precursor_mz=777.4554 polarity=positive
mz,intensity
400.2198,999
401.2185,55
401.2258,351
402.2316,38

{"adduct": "[2M+Na]+", "formula": "C20H31N3O4", "precursor_ion": "C40H62N6NaO8+", "instrument": "Bruker timsTOF Pro 2", "collision_energy": "20 eV"}
